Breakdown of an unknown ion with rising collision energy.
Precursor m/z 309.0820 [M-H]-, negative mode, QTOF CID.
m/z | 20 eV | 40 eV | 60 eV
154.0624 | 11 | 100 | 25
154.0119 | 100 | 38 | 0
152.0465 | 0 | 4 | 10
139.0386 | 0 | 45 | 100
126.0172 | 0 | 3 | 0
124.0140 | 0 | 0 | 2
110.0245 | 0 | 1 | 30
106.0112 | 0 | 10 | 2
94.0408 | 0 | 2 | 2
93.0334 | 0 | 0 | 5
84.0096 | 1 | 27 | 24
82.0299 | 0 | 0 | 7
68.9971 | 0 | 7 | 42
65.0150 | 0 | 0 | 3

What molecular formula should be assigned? C10H13F3N4O4. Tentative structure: COC(=O)c1cc(NC(=O)NCC(O)C(F)(F)F)n(C)n1.
